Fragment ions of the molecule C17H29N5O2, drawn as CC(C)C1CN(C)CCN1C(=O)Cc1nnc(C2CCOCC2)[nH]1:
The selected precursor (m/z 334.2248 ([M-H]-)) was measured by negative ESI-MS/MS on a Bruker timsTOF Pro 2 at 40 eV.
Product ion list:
strong (>30%): 192.0787 [C9H10N3O2-] 334.2249 [C17H28N5O2-]
medium (5-30%): 162.0678 [C8H8N3O-] 166.0987 [C8H12N3O-] 304.2138 [C16H26N5O-]
